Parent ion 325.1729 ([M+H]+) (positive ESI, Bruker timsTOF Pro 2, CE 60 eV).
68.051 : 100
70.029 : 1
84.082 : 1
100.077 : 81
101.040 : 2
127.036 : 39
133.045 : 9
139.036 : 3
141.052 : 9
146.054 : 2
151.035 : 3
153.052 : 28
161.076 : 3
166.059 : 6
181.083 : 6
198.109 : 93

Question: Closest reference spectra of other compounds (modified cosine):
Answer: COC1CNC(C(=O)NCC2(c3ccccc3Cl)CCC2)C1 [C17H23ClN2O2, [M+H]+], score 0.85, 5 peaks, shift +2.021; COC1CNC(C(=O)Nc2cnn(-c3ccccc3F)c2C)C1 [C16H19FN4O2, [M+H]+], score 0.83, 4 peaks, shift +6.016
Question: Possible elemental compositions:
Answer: C17H22F2N2O2 (+2.1 ppm), C11H24N4O7 (+3.5 ppm), C10H19F3N8O (+6.9 ppm); 31 CHNOPSFCl formulas within 10 ppm
Question: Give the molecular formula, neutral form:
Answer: C17H22F2N2O2
Question: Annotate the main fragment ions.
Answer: 198.109 C11H14F2N+, 153.052 C9H7F2+, 127.036 C7H5F2+, 100.077 C5H10NO+, 68.051 C4H6N+
Question: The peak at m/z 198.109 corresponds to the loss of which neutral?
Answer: C6H9NO2
Question: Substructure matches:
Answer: amide, methoxy, secondary amine, benzene ring, piperidine, pyrrolidine, aryl fluoride
Question: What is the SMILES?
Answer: COC1CNC(C(=O)N2CCC(c3ccc(F)c(F)c3)CC2)C1
